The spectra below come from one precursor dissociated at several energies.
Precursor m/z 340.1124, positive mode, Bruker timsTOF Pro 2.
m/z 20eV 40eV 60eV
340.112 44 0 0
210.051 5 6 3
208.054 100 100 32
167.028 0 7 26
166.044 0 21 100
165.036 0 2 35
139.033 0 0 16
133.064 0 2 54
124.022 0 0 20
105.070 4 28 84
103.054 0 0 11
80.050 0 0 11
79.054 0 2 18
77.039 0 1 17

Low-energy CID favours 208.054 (C9H10N3OS+), whereas high-energy CID favours 166.044 (C7H8N3S+).
{"adduct": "[M+H]+", "formula": "C18H17N3O2S", "smiles": "CC(=O)Nc1ccc2nc(NC(=O)Cc3ccc(C)cc3)sc2c1"}
